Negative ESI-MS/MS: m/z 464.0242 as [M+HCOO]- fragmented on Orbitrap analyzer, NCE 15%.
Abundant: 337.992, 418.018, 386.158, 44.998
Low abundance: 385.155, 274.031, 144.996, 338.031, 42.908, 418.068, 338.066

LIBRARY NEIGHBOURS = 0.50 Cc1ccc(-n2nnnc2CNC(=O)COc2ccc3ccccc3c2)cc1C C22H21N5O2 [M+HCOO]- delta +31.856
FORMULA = C16H18ClNO6S2
RDBE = 8
SMILES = c1cc(OC)c(Cl)cc1S(=O)(=O)N1CCC(S(=O)(=O)Cc2ccco2)C1
